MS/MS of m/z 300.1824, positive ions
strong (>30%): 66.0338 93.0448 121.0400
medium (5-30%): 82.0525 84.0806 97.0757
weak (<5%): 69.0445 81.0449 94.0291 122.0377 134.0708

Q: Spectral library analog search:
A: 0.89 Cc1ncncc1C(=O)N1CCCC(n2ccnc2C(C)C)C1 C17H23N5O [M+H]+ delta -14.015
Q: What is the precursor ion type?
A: [M+H]+
Q: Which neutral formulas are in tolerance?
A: C8H23ClFN9 (+0.8 ppm), C16H21N5O (+1.7 ppm), C13H22FN5O2 (-2.1 ppm), C12H27ClFN3O2 (-8.2 ppm), C9H26N5O4P (+9.6 ppm); 17 CHNOPSFCl formulas within 10 ppm
Q: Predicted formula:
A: C16H21N5O
Q: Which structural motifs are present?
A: amide; piperidine; imidazole; pyrimidine
Q: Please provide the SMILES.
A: CCc1nccn1C1CCCN(C(=O)c2cncnc2C)C1
Q: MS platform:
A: Bruker timsTOF Pro 2
Q: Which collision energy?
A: 60 eV
Q: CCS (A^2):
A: 173.6
